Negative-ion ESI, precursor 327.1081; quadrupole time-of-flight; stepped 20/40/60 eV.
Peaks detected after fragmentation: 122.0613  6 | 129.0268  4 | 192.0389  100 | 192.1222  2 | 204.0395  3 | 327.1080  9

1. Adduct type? [M-H]-
2. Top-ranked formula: C14H15F3N4O2
3. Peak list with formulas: 192.0389 C6H5F3N3O-; 129.0268 C5H3F2N2-; 122.0613 C7H8NO-
4. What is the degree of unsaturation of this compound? 8
5. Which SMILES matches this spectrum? Cc1cc(C)c(CNC(=O)Cn2ccc(C(F)(F)F)n2)c(=O)[nH]1
6. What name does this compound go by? N-[(4,6-dimethyl-2-oxo-1,2-dihydropyridin-3-yl)methyl]-2-[3-(trifluoromethyl)-1H-pyrazol-1-yl]acetamide
